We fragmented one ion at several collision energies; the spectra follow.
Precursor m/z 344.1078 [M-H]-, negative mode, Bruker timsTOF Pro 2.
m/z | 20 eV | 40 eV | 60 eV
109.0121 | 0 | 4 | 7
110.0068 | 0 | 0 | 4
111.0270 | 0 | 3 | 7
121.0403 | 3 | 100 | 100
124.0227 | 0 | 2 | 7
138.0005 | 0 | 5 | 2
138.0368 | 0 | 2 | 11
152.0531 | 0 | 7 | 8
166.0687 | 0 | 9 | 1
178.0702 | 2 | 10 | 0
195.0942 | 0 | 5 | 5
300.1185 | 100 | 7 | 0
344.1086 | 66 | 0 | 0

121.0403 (C6H5N2O-) becomes the base peak at high energy, while 300.1185 (C16H18N3OS-) holds that role at low energy.
{"formula": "C17H19N3O3S", "smiles": "O=C(O)c1ccc(C(=O)NCCCc2nc3c(s2)CCCC3)nc1"}
